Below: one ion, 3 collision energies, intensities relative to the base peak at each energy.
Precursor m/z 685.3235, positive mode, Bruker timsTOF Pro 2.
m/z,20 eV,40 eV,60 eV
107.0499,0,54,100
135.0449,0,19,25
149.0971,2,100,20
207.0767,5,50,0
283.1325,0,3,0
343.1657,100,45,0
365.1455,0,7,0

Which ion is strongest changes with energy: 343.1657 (C19H23N2O4+) at the low end, 107.0499 (C7H7O+) at the high end.
Ion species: [2M+H]+
Fragment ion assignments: 343.1657 C19H23N2O4+, 207.0767 C10H11N2O3+, 149.0971 C10H13O+, 135.0449 C8H7O2+, 107.0499 C7H7O+
Provide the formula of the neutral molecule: C19H22N2O4
Connectivity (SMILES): CC(C)Oc1ccc(CNC(=O)NCc2ccc3c(c2)OCO3)cc1
What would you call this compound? 3-[(1,3-dioxaindan-5-yl)methyl]-1-{[4-(propan-2-yloxy)phenyl]methyl}urea
